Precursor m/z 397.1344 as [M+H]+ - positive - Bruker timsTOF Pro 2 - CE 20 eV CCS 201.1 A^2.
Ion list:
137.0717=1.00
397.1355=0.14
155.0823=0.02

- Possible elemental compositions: C17H21FN4O4S (+0.9 ppm), C9H21Cl2F3N10 (-2.2 ppm), C27H21ClO (-2.4 ppm); 168 CHNOPSFCl formulas within 10 ppm
- Provide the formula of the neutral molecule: C17H21FN4O4S
- Enter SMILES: CCCc1cc(C(=O)Nc2ccc(F)c(S(=O)(=O)N3CCOCC3)c2)[nH]n1
